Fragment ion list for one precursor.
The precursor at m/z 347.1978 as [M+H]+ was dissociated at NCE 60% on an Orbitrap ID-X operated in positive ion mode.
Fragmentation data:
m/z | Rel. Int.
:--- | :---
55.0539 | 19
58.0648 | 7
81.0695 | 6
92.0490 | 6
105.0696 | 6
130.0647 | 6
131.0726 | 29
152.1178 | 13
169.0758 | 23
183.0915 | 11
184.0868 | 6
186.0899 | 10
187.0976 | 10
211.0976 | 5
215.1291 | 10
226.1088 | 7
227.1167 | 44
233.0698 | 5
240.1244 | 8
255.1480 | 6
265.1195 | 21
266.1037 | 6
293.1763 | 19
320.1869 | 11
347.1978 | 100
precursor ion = C20H23N6+
fragments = 265.1195 C14H13N6+; 226.1088 C12H12N5+; 55.0539 C4H7+
formula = C20H22N6
rdbe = 13
smiles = Cc1ccc(C)c(-n2ncc3c2ncn2nc(C4CCCCC4)nc32)c1
